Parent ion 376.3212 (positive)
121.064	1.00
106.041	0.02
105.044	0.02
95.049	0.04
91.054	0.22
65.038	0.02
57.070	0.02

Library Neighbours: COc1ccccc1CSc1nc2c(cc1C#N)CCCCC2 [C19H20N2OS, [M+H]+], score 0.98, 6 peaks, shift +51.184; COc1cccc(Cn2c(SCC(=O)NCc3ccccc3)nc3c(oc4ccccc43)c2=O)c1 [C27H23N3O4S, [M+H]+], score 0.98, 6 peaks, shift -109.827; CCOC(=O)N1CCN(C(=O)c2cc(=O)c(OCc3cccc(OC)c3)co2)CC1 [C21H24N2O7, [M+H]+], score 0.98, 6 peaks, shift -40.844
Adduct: [M+H]+
Neutral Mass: 375.3137
Formula: C24H41NO2
Groups: amide, methoxy, benzene ring, long alkyl chain
Smiles: CCCCCCCCCCCCCCCC(=O)NCc1cccc(OC)c1
Name: N-(3-Methoxybenzyl)palmitamide
Instrument: Orbitrap ID-X
Collision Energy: NCE 60%
